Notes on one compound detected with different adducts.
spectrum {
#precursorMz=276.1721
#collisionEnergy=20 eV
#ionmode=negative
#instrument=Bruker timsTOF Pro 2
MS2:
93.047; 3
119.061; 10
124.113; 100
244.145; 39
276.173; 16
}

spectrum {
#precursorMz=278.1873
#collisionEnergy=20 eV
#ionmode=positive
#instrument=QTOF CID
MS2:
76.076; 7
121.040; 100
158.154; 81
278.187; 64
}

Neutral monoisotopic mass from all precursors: 277.1794 from 276.1721 as [M-H]-, 277.1800 from 278.1873 as [M+H]+.
Question: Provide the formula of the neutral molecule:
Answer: C15H23N3O2
Question: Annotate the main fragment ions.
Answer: from the [M+H]+ precursor, 158.154 C9H20NO+, 121.040 C6H5N2O+, 76.076 C3H10NO+
Question: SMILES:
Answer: COCCN(C(=O)Nc1cccnc1)C1CCCC1C
Question: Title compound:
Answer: 3-(2-methoxyethyl)-3-(2-methylcyclopentyl)-1-(pyridin-3-yl)urea
